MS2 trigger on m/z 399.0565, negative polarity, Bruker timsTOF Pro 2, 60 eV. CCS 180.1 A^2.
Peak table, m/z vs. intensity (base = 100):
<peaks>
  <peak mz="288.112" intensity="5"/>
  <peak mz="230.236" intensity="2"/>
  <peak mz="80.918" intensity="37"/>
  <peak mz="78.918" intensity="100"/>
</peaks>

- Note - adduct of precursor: [M+HCOO]-
- Proposed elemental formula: C15H19BrN2O3
- Do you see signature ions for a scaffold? 78.918 = bromide
- How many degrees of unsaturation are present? 7
- Putative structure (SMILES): Cc1c(Br)cccc1C(=O)N1CCCC(O)(CC(N)=O)C1
- What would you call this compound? 2-[1-(3-bromo-2-methylbenzoyl)-3-hydroxypiperidin-3-yl]acetamide
